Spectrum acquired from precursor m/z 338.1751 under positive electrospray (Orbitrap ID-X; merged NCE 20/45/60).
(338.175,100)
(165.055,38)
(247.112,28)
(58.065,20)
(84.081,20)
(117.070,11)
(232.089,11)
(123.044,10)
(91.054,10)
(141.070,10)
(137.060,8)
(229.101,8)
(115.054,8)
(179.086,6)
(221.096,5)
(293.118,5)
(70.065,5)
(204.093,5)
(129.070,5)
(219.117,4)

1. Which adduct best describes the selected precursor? [M+H]+
2. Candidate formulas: C21H23NO3 (+0.1 ppm), C12H25FN5O3P (-0.2 ppm), C16H24ClN5O (+2.6 ppm), C16H26F3NOS (-2.7 ppm); 19 CHNOPSFCl formulas within 5 ppm
3. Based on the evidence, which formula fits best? C21H23NO3
4. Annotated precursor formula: C21H24NO3+
5. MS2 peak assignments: 247.112 C18H15O+, 165.055 C9H9O3+, 117.070 C9H9+, 84.081 C5H10N+, 58.065 C3H8N+
6. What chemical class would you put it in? Dibenzoxepines
7. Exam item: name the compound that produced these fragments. Olopatadine
8. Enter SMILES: CN(C)CCC=C1c2ccccc2COc2ccc(CC(=O)O)cc21
